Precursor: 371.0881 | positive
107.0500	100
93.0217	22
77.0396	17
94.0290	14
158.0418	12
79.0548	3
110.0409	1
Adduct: [M+H]+
Formula: C16H16F2N2O4S
Precursor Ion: C16H17F2N2O4S+
Fragments: 158.0418 C7H6F2NO+; 94.0290 C5H4NO+; 79.0548 C6H7+
Smiles: CS(=O)(=O)c1ccc(CNC(=O)c2cccc(OCC(F)F)n2)cc1
Name: 6-(2,2-difluoroethoxy)-N-[(4-methanesulfonylphenyl)methyl]pyridine-2-carboxamide
Instrument: Bruker timsTOF Pro 2
Collision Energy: 60 eV
Ccs: 194.5
